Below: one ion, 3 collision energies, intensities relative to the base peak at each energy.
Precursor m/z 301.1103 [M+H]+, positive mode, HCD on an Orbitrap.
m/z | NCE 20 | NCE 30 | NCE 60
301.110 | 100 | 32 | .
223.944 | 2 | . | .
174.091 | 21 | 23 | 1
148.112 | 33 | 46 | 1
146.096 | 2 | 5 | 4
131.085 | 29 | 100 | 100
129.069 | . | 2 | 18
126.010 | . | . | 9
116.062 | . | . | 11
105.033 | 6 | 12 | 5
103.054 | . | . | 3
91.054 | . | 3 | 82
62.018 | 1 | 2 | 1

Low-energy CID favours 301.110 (C17H18ClN2O+), whereas high-energy CID favours 131.085 (C10H11+).
- Fragment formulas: 174.091 C11H12NO+; 148.112 C10H14N+; 131.085 C10H11+; 129.069 C10H9+; 116.062 C9H8+; 105.033 C7H5O+; 91.054 C7H7+
- What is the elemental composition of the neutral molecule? C17H17ClN2O
- 2D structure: C1(c2ccccc2)CCN(C(=O)Nc2ccc(Cl)cc2)C1
